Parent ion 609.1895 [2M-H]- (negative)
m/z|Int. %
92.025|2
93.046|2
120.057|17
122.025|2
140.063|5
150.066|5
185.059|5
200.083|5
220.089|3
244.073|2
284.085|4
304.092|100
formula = C12H14F3N3O3
precursor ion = C24H27F6N6O6-
fragments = 304.092 C12H13F3N3O3-; 284.085 C12H12F2N3O3-; 220.089 C11H11FN3O-; 200.083 C11H10N3O-; 150.066 C7H8N3O-; 120.057 C6H6N3-
smiles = CCn1cc(C(=O)N2CC(C(=O)O)C(C(F)(F)F)C2)cn1
instrument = Bruker timsTOF Pro 2
collision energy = 20/40/60 eV combined
ccs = 221.2
